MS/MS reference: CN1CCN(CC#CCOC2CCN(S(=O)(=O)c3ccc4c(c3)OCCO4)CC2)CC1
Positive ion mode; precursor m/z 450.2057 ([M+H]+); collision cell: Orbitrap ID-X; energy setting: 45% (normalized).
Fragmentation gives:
# mz RA
58.065 0.18
70.065 0.65
82.065 0.21
97.076 0.20
113.107 0.97
199.006 1.00
228.033 0.16
450.206 0.59
